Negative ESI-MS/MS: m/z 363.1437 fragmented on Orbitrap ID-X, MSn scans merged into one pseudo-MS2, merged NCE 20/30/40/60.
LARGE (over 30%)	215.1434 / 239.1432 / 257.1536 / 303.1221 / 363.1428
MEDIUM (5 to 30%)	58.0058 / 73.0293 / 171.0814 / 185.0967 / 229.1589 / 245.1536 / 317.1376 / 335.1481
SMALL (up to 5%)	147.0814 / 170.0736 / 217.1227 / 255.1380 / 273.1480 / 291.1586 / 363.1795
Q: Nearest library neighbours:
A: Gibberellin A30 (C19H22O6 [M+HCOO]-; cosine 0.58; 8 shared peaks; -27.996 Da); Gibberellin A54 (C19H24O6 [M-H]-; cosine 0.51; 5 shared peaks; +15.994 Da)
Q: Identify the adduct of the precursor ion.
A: [M-H]-
Q: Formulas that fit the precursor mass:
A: C13H25FN6OS2 (-1.5 ppm), C19H24O7 (-3.4 ppm), C13H22F2N6O2S (+4.6 ppm); 42 CHNOPSFCl formulas within 5 ppm
Q: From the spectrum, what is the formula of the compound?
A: C19H24O7
Q: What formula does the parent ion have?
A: C19H23O7-
Q: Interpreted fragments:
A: 335.1481 C18H23O6-; 303.1221 C17H19O5-; 257.1536 C17H21O2-; 239.1432 C17H19O-; 229.1589 C16H21O-; 215.1434 C15H19O-; 185.0967 C13H13O-; 171.0814 C12H11O-
Q: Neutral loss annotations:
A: CO (carbon monoxide) to 335.1481
Q: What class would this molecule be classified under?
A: Lipids and lipid-like molecules > Prenol lipids > Diterpenoids
Q: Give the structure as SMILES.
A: OC1C(O)C2(C)C(=O)OC3(C1O)C1CCC4CC1(CC4=C)C(C(=O)O)C23
Q: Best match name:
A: Gibberellin A79
